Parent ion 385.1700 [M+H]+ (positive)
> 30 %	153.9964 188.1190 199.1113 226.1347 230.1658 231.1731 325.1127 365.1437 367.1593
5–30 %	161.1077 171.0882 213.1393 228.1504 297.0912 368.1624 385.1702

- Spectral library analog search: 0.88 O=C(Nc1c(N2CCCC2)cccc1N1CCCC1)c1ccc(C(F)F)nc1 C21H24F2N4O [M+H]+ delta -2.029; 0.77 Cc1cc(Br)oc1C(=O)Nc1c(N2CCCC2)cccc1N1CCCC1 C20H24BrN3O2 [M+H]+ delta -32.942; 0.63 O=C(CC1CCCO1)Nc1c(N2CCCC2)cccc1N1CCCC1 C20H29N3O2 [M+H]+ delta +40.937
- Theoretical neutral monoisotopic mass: 384.1620
- Candidate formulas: C20H24N4O2S (+1.9 ppm), C17H23ClF2N6 (-3.5 ppm), C24H26ClFO (-7.5 ppm), C12H25FN6O5S (+9.4 ppm), C16H25F4N2O2P (+9.8 ppm); 99 CHNOPSFCl formulas within 10 ppm
- Neutral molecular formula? C20H24N4O2S
- In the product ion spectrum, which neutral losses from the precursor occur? H2O (water) to 367.1593
- What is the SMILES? NC(=O)c1ccc(C(=O)Nc2c(N3CCCC3)cccc2N2CCCC2)s1
- Give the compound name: N2-[2,6-bis(pyrrolidin-1-yl)phenyl]thiophene-2,5-dicarboxamide
- Instrument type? Bruker timsTOF Pro 2
- Energy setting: 40 eV
- CCS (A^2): 193.0
